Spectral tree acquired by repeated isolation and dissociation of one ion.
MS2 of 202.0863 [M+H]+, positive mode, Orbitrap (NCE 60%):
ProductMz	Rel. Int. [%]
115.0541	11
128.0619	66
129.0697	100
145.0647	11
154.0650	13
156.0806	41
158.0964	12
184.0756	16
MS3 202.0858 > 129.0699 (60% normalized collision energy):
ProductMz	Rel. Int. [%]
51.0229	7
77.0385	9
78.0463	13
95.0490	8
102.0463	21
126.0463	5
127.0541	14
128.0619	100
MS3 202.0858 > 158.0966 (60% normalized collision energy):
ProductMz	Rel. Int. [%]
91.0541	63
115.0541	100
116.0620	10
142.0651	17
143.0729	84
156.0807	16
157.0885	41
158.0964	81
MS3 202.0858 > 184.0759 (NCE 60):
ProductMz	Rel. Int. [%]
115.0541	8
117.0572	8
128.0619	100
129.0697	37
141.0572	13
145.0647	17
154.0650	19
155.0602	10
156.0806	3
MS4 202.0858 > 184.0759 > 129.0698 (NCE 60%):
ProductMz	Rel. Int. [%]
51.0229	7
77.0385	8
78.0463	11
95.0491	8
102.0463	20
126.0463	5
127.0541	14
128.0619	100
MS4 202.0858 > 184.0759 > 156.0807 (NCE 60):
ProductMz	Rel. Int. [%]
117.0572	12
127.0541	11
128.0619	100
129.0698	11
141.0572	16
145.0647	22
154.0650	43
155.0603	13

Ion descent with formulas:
C12H12NO2+ -(CO2)-> C11H12N+
C12H12NO2+ -(H2O)-> C12H10NO+ -(C2HNO)-> C10H9+
C12H12NO2+ -(H2O)-> C12H10NO+ -(CO)-> C11H10N+
Formula: C12H11NO2
Smiles: Cc1nc2ccccc2c(C)c1C(=O)O
